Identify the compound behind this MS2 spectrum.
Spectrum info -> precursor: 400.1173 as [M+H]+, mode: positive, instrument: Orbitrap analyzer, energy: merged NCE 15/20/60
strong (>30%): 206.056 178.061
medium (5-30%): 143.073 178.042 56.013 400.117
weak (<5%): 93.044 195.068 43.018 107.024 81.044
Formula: C19H18ClN5O3
Name: N-[2-(5-CHLORO-1H-INDOL-3-YL)ETHYL]-2-{3,4-DIMETHYL-7-OXO-6H,7H-[1,2]OXAZOLO[3,4-D]PYRIDAZIN-6-YL}ACETAMIDE
Smiles: Cc1nn(CC(=O)NCCc2c[nH]c3ccc(Cl)cc23)c(=O)c2noc(C)c12
